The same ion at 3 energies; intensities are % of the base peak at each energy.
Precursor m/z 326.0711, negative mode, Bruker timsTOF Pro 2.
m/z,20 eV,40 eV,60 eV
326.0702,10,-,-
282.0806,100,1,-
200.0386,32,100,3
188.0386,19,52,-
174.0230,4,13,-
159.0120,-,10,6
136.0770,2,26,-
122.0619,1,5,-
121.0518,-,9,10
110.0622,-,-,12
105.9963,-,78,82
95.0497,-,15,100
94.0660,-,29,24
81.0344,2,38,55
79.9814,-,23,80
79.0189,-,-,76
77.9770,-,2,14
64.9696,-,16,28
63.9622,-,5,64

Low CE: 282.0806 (C13H16NO4S-) most intense. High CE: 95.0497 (C6H7O-) most intense.
ADDUCT	[M-H]-
FORMULA	C14H17NO6S
SMILES	c1(C)oc(C)c(S(=O)(=O)NC(C)Cc2ccco2)c1C(=O)O
